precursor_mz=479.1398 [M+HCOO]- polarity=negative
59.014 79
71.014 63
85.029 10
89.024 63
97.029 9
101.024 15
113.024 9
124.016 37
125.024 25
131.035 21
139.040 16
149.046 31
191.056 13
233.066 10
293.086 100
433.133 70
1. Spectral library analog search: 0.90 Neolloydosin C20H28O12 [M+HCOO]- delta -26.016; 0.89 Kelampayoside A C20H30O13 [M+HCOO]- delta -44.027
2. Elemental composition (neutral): C18H26O12
3. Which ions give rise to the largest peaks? 433.133 C18H25O12-; 293.086 C11H17O9-; 149.046 C5H9O5-; 125.024 C6H5O3-; 124.016 C6H4O3-; 89.024 C3H5O3-; 71.014 C3H3O2-; 59.014 C2H3O2-
4. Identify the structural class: Organooxygen compounds / Carbohydrates and carbohydrate conjugates
5. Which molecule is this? 2-(4-Hydroxy-3-methoxyphenoxy)-6-[(3,4,5-trihydroxyoxan-2-yl)oxymethyl]oxane-3,4,5-triol
6. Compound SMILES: COc1cc(OC2OC(COC3OCC(O)C(O)C3O)C(O)C(O)C2O)ccc1O
7. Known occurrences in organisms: Atractylodes lancea, Atractylodes japonica
8. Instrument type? Orbitrap ID-X, MSn scans merged into one pseudo-MS2
9. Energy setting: stepped or merged NCE 15/20/40/60
